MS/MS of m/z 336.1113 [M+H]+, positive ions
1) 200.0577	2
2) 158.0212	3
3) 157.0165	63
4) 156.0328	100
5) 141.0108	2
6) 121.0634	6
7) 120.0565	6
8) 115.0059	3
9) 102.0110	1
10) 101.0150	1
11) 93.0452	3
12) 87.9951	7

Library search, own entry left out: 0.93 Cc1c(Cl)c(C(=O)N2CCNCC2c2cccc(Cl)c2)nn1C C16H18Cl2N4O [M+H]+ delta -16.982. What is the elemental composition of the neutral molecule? C16H18ClN3O3. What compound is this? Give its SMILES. C1c2cc(OC)ccc2OCCN1C(=O)c1nn(C)c(C)c1Cl. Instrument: Bruker timsTOF Pro 2. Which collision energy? 60 eV. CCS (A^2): 247.2.
